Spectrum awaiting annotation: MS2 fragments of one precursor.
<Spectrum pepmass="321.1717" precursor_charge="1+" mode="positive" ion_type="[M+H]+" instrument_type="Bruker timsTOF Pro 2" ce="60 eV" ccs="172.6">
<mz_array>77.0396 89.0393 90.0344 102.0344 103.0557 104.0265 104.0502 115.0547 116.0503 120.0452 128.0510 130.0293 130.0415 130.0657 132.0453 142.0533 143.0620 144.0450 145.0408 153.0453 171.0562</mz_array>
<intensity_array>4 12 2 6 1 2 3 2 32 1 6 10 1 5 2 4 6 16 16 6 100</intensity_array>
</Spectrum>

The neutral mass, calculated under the [M+H]+ assumption, is 321.1717 - 1.0073 = 320.1644 Da.
Searched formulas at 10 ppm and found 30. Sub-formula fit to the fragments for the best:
C16H21FN4O2 -1.3 ppm, 97%
C19H20N4O +2.2 ppm, 97%
C17H25N2O2P -2.9 ppm, 97%
Fragment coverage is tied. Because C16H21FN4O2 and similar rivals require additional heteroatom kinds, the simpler C19H20N4O is chosen (+2.2 ppm; RDBE 12).
Product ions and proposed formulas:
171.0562 C10H7N2O+, loss of C9H14N2
153.0453 C10H5N2+, loss of C9H16N2O
144.0450 C9H6NO+, loss of C10H15N3
143.0620 C9H7N2+, loss of C10H14N2O
130.0293 C8H4NO+, loss of C11H17N3
128.0510 C9H6N+, loss of C10H15N3O
116.0503 C8H6N+, loss of C11H15N3O
102.0344 C7H4N+, loss of C12H17N3O
89.0393 C7H5+, loss of C12H16N4O
Pieces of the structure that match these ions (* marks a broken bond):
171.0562 *C(=O)c1ccccc1-n1cccn1
143.0620 *c1ccccc1-n1cccn1
130.0293 *Cc1ccccc1NC(*)=O
102.0344 *Cc1ccccc1N*
The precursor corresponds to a C19H20N4O species with structure CN(C)Cc1ccccc1NC(=O)c1ccccc1-n1cccn1.
